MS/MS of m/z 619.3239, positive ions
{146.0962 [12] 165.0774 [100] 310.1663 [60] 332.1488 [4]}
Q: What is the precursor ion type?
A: [2M+H]+
Q: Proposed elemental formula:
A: C17H19N5O
Q: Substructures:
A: urea, benzene ring
Q: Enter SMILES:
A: O=C(NCc1nnc2n1CCC2)N1CC=C(c2ccccc2)C1
Q: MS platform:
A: Bruker timsTOF Pro 2
Q: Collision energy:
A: 40 eV
Q: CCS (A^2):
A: 242.3
